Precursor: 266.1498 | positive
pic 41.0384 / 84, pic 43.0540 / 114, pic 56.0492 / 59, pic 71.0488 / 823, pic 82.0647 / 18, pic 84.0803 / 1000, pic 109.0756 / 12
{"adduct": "[M+H]+", "formula": "C13H19N3O3", "fragments": "84.0803 C5H10N+, 71.0488 C4H7O+, 56.0492 C3H6N+, 43.0540 C3H7+, 41.0384 C3H5+", "smiles": "Cc1nc(C2CCCCN2C(=O)C2CCCO2)no1", "instrument": "Orbitrap ID-X", "collision_energy": "NCE 60"}
